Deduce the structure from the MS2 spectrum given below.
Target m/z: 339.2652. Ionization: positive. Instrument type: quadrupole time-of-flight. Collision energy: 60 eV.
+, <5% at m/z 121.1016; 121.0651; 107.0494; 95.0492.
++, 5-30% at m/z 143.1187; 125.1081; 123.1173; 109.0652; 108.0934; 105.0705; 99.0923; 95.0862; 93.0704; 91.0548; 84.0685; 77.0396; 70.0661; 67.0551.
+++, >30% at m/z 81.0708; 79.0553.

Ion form [M+H]+; neutral M computed as 339.2652 - 1.0073 = 338.2579.
Searched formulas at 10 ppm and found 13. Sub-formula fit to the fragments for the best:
C19H34N2O3 +2.9 ppm, 100%
C17H31FN6 -4.4 ppm, 92%
C12H31FN8O2 +7.5 ppm, 34%
C24H34O -9.0 ppm, 85%
C19H34N2O3 accounts for m/z 143.1187 as C7H15N2O+, something the runner-up C17H31FN6 cannot do.
Formula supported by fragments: C19H34N2O3, +2.9 ppm, RDBE 4.
Top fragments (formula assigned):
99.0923 C5H11N2+, loss of C14H24O3
95.0862 C7H11+, loss of C12H24N2O3
93.0704 C7H9+, loss of C12H26N2O3
91.0548 C7H7+, loss of C12H28N2O3
81.0708 C6H9+, loss of C13H26N2O3
79.0553 C6H7+, loss of C13H28N2O3
77.0396 C6H5+, loss of C13H30N2O3
With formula C19H34N2O3, the structure that explains the spectrum is CCOCC(O)CN1CCN(C(=O)C2C(C=C(C)C)C2(C)C)CC1.
